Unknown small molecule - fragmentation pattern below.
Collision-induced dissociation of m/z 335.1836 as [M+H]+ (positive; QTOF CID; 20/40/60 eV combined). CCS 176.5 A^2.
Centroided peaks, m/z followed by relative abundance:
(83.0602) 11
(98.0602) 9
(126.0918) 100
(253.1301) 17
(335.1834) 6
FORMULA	C15H22N6O3
GROUPS	amide, tertiary amine, morpholine, imidazole
SMILES	CCN1CCOC(CNC(=O)c2nonc2C)C1c1nccn1C
